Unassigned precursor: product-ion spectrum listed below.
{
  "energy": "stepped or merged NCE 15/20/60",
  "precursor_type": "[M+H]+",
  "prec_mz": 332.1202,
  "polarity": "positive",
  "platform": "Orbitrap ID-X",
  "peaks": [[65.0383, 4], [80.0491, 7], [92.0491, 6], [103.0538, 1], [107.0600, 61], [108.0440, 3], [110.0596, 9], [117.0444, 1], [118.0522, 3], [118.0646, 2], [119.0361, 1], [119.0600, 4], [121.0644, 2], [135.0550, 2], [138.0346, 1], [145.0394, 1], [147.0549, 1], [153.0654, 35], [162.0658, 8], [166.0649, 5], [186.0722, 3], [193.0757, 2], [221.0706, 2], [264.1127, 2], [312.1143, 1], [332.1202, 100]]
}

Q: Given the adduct [M+H]+, what is the neutral mass? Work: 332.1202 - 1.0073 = 331.1129 Da.
Within 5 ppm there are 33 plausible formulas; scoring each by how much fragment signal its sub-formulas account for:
C17H15F2N3O2 -0.9 ppm, 99%
C12H13N9O3 -3.7 ppm, 93%
C14H16F3N3O3 -4.4 ppm, 94%
Anyone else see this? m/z 264.1127 fits C16H14N3O+ from C17H15F2N3O2 but nothing from C14H16F3N3O3.
The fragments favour C17H15F2N3O2 (-0.9 ppm; RDBE 11).
So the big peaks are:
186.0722 C9H10F2NO+, loss of C8H6N2O
162.0658 C8H8N3O+, loss of C9H8F2O
119.0600 C7H7N2+, loss of C10H9F2NO2
118.0522 C7H6N2+, loss of C10H10F2NO2
65.0383 C5H5+, loss of C12H11F2N3O2
Putative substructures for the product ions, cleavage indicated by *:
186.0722 *NC(C)c1cccc(OC(F)F)c1
162.0658 *NC(=O)c1ccc2cncn2c1
119.0600 *c1ccc2cncn2c1
118.0522 *c1ccc2cncn2c1
The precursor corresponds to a C17H15F2N3O2 species with structure CC(NC(=O)c1ccc2cncn2c1)c1cccc(OC(F)F)c1.
